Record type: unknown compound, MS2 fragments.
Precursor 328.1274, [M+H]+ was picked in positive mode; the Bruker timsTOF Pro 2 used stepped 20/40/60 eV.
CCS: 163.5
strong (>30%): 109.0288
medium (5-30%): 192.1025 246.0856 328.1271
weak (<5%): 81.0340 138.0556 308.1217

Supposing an [M+H]+ ion, M works out to 328.1274 - 1.0073 = 327.1201 Da.
formula_candidates=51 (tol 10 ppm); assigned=C15H16F3N3O2; error=+2.0 ppm; rdbe=8
Proposed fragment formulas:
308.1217 C15H16F2N3O2+, loss of hydrogen fluoride (FH)
246.0856 C10H11F3N3O+, loss of C5H6O
192.1025 C11H14NO2+, loss of C4H3F3N2
109.0288 C6H5O2+, loss of C9H12F3N3
Fragment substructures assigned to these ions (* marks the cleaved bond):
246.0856 *C(=O)N1CCC(n2ccc(C(F)(F)F)n2)CC1
192.1025 *C1CCN(C(=O)c2occc2C)CC1
109.0288 *C(=O)c1occc1C
Record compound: 1-(3-methylfuran-2-carbonyl)-4-[3-(trifluoromethyl)-1H-pyrazol-1-yl]piperidine [C15H16F3N3O2] c1cc(C)c(C(=O)N2CCC(n3ccc(C(F)(F)F)n3)CC2)o1
